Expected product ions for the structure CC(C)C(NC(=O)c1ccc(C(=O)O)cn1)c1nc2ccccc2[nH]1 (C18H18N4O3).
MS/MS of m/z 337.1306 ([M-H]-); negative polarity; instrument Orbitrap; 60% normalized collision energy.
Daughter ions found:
Big peaks (>30%): 41.998	117.045	121.040	144.056	171.092 | Mid-size peaks (5-30%): 188.118 | Small peaks (<5%): 130.053	131.061	186.103
